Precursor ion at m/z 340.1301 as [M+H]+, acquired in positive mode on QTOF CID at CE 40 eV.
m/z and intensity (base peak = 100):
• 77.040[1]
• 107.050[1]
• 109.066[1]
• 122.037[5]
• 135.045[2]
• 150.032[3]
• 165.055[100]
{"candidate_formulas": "C12H23Cl2N5O2 (-0.2 ppm), C18H17N3O4 (+2.7 ppm), C11H22N3O7P (+9.7 ppm); 61 CHNOPSFCl formulas within 10 ppm", "formula": "C18H17N3O4", "fragments": "165.055 C9H9O3+", "name": "2,4-dimethoxy-N-[3-(5-methyl-1,3,4-oxadiazol-2-yl)phenyl]benzamide", "smiles": "COc1ccc(C(=O)Nc2cccc(-c3nnc(C)o3)c2)c(OC)c1"}
